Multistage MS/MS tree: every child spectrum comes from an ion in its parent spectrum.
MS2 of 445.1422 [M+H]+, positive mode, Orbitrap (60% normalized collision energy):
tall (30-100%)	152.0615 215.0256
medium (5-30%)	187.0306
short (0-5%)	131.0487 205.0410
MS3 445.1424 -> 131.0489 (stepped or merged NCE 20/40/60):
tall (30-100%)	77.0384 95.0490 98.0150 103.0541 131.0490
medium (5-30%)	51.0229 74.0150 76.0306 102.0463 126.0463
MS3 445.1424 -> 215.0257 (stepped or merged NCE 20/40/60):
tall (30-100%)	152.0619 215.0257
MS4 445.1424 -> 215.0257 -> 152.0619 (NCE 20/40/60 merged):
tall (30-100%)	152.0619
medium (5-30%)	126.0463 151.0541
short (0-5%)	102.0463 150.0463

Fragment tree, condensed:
C25H22ClN4O2+ -(C16H15ClN4O)-> C9H7O+
C25H22ClN4O2+ -(C12H14N4O)-> C13H8ClO+ -(CClO)-> C12H8+
Question: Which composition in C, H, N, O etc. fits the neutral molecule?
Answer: C25H21ClN4O2
Question: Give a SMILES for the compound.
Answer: O=C(c1ccc(-c2cccc(Cl)c2)cc1)N1CC(n2cc(COc3ccccc3)nn2)C1
